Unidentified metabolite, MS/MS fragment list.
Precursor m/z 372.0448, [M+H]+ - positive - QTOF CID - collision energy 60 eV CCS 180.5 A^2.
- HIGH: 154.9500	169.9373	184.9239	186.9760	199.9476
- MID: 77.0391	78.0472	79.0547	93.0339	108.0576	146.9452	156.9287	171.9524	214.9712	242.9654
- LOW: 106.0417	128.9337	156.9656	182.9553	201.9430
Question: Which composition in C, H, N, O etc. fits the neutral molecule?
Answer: C15H18BrNO5
Question: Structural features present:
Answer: carboxylic acid, amide, methoxy, benzene ring, piperidine, aryl bromide
Question: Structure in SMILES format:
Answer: C1CN(C(=O)c2cc(OC)c(Br)c(OC)c2)CCC1C(=O)O
